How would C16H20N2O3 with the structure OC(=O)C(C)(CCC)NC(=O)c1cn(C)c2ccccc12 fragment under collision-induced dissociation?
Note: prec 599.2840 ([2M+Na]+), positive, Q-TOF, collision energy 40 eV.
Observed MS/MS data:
+++ (above 30% of base peak) | 311.138 [C16H20N2NaO3+]
++ (5-30%) | 158.061 [C10H8NO+],197.069 [C10H10N2NaO+],198.053
+ (below 5%) | 179.059 [C10H8N2Na+]
